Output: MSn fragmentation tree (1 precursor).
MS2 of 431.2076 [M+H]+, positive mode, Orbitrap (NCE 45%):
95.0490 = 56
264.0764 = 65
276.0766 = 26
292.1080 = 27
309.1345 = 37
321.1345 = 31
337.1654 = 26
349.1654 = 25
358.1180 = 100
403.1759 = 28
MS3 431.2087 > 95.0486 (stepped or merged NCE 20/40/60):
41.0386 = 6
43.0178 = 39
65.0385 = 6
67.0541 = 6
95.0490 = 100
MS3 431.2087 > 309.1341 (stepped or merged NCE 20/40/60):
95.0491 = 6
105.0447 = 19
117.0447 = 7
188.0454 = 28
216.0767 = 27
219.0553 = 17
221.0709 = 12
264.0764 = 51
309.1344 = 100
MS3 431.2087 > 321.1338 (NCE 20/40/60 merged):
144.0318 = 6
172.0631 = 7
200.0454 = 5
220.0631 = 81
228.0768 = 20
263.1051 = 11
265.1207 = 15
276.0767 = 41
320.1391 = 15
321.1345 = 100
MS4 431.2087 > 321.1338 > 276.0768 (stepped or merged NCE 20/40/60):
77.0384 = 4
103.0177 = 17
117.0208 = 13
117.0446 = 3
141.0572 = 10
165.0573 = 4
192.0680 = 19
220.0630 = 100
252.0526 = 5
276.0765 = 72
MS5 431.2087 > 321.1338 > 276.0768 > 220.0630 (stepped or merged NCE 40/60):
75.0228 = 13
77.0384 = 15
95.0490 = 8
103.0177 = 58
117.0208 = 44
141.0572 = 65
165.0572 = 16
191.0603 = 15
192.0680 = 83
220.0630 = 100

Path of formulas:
C25H27N4O3+ -(C19H20N4O2)-> C6H7O+
C25H27N4O3+ -(C8H10O)-> C17H17N4O2+
C25H27N4O3+ -(C7H10O)-> C18H17N4O2+ -(C2H7N)-> C16H10N3O2+ -(C2H2NO)-> C14H8N2O+
FORMULA: C25H26N4O3
CLASS: Organoheterocyclic compounds > Diazanaphthalenes > Benzodiazines
SMILES: CCN(CC)c1nc2cc(C(=O)NCc3ccc(C)o3)ccc2c(=O)n1-c1ccccc1
